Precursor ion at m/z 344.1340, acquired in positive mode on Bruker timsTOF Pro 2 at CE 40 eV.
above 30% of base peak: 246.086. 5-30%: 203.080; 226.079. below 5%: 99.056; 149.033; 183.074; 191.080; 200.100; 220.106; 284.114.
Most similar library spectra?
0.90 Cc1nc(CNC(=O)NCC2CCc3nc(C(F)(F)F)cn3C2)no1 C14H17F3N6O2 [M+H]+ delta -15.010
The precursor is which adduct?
[M+H]+
Candidate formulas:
C14H16F3N5O2 (+3.2 ppm), C16H22FNO4S (+4.0 ppm), C15H25Cl2F2NO (-4.1 ppm), C14H24F3NOS2 (+4.6 ppm); 59 CHNOPSFCl formulas within 10 ppm
Neutral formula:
C14H16F3N5O2
MS2 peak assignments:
246.086 C10H11F3N3O+, 220.106 C9H13F3N3+, 203.080 C9H10F3N2+
SMILES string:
Cc1cc(NC(=O)NCC2CCc3nc(C(F)(F)F)cn3C2)no1
